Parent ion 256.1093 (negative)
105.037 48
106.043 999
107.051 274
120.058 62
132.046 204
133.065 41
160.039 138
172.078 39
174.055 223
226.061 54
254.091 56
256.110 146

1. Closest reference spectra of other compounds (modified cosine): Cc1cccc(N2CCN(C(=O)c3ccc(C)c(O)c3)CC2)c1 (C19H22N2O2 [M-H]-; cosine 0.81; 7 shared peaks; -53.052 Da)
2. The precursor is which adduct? [M-H]-
3. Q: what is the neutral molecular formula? C14H15N3O2
4. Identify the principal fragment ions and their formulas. 226.061 C12H8N3O2-; 174.055 C10H8NO2-; 172.078 C11H10NO-; 160.039 C9H6NO2-; 132.046 C8H6NO-; 107.051 C7H7O-
5. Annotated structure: c1[nH]nc2c1N(C(=O)c1ccc(C)c(O)c1)CCC2
6. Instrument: Bruker timsTOF Pro 2
7. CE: 40 eV
8. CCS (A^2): 164.6
